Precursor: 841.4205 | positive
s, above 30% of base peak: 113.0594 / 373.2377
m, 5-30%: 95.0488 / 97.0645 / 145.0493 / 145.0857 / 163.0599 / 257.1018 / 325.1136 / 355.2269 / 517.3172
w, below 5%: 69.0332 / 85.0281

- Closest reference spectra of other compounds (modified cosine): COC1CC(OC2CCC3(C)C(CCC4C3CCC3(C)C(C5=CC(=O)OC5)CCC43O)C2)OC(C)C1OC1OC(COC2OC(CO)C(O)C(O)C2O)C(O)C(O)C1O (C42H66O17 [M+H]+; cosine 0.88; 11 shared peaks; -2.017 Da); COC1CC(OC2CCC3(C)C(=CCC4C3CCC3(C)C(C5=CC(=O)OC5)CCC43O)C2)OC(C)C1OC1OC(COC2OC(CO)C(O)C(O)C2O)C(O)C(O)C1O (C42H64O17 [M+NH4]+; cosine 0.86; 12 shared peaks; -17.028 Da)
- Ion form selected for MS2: [M+H]+
- Monoisotopic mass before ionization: 840.4144
- Which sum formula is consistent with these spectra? C42H64O17
- What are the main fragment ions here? 373.2377 C23H33O4+, 145.0493 C6H9O4+, 113.0594 C6H9O2+
- Output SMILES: C1CC2(C)C(CCC34CCC(C5=CC(=O)OC5)C(C)(CCC32)C4=O)CC1OC1CC(OC)C(OC2OC(COC3OC(CO)C(O)C(O)C3O)C(O)C(O)C2O)C(C)O1
- Literature-reported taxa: Nerium oleander
- Instrument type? Orbitrap ID-X
- Collision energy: 20% (normalized)
